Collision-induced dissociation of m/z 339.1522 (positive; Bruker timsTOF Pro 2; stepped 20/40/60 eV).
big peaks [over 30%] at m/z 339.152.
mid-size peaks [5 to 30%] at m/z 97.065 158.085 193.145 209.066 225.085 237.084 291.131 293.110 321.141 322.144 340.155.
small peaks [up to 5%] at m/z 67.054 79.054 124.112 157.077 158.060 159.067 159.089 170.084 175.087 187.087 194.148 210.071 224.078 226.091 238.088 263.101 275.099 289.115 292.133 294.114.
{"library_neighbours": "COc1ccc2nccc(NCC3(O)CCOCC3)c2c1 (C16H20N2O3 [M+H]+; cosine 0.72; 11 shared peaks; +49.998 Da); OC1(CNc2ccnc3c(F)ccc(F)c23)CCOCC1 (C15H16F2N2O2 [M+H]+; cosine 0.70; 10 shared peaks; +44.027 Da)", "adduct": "[M+H]+", "formula": "C17H20F2N2O3", "fragments": "321.141 C17H19F2N2O2+, 237.084 C12H11F2N2O+, 225.085 C11H11F2N2O+", "neutral_losses": "H2O (water) to 321.141", "smiles": "O1CCC(O)(CNc2cc(C)nc3ccc(OC(F)F)cc23)CC1"}
